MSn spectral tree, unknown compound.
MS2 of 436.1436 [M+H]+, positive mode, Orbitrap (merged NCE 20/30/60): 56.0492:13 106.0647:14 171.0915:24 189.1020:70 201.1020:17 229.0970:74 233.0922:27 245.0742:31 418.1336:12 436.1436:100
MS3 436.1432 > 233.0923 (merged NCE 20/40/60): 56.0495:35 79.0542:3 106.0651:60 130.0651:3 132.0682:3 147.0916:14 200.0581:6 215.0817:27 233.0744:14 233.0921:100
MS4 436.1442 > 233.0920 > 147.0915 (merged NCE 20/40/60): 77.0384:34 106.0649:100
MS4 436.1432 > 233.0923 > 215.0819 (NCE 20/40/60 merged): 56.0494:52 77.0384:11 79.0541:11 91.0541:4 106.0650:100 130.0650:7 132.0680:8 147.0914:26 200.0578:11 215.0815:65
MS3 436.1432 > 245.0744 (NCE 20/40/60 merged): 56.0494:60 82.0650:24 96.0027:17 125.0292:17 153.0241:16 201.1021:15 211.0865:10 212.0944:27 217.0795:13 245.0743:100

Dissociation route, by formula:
C22H22N5O3S+ -(C9H9N3O2)-> C13H13N2OS+
FORMULA: C22H21N5O3S
SMILES: O=C(CSc1n[nH]c(COc2ccccc2)n1)c1c(C)n(C)n(-c2ccccc2)c1=O
